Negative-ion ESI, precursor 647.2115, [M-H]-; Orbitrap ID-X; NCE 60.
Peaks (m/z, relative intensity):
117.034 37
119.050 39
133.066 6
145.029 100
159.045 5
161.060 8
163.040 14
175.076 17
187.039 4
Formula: C35H36O12
Fragments: 175.076 C11H11O2-, 163.040 C9H7O3-, 161.060 C10H9O2-, 159.045 C10H7O2-, 145.029 C9H5O2-, 133.066 C9H9O-, 119.050 C8H7O-, 117.034 C8H5O-
Diagnostic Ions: 163.040 = coumarate
Smiles: CC1CC(OC2OC(COC(=O)C=Cc3ccc(O)cc3)C(OC(=O)C=Cc3ccc(O)cc3)C(O)C2O)Cc2cc(O)cc(O)c21
Name: feroxin B
